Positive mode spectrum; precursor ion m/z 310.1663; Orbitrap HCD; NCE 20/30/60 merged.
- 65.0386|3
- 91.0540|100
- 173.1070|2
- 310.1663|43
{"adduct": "[M+H]+", "candidate_formulas": "C17H19N5O (+0.2 ppm), C9H21ClFN9 (-0.7 ppm), C14H28FNOS2 (-2.0 ppm), C9H23N7O3S (+2.3 ppm); 10 CHNOPSFCl formulas within 5 ppm", "formula": "C17H19N5O", "fragments": "91.0540 C7H7+", "groups": "amide; benzene ring; pyrazole", "smiles": "Cc1nn(Cc2ccccc2)c(C)c1NC(=O)c1ccnn1C"}
